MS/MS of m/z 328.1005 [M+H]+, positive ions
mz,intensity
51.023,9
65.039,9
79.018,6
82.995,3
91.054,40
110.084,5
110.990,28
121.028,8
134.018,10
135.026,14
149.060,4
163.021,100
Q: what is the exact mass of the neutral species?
327.0929
Suggest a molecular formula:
C18H17NO3S
Major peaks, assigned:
163.021 C9H7OS+, 135.026 C8H7S+, 134.018 C8H6S+, 91.054 C7H7+, 65.039 C5H5+
Predicted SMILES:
CCOc1ccc(C(=O)NCc2ccc(-c3ccsc3)o2)cc1
Which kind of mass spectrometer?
Orbitrap ID-X, MSn scans merged into one pseudo-MS2
Energy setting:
stepped or merged NCE 15/20/40/60
